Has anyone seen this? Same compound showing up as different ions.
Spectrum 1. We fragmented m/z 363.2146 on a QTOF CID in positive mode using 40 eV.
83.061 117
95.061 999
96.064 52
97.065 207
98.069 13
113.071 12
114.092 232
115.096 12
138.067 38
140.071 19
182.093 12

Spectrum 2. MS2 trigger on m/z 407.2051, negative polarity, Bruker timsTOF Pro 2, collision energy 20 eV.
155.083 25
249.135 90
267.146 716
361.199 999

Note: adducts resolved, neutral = 362.2073 from 363.2146 as [M+H]+; 362.2069 from 407.2051 as [M+HCOO]-.
1. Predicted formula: C17H26N6O3
2. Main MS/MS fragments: from the [M+HCOO]- precursor, 361.199 C17H25N6O3-, 267.146 C12H19N4O3-, 249.135 C12H17N4O2-
3. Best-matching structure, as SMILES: C1COCCC1C(NC(=O)NCc1c[nH]nc1C)c1nc(C(C)C)no1
